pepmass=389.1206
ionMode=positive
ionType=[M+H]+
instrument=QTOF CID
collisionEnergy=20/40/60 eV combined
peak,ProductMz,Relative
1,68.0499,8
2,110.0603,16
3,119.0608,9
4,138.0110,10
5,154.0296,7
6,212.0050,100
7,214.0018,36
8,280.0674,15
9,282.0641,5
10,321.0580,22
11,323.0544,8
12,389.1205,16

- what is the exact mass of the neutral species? 388.1125
- Formula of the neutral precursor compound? C19H21ClN4OS
- What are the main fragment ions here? 321.0580 C14H14ClN4OS+, 280.0674 C13H15ClN3S+, 212.0050 C8H7ClN3S+, 119.0608 C7H7N2+, 110.0603 C6H8NO+, 68.0499 C4H6N+
- What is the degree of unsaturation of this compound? 11
- Proposed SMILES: Cc1noc(C)c1CSc1nnc(-c2ccccc2Cl)n1C1CCCC1
